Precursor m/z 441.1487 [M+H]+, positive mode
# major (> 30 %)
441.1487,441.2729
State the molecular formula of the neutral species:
C23H24N2O5S
Ring/double-bond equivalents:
13
Instrument:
Orbitrap ID-X
Which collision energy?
NCE 20%
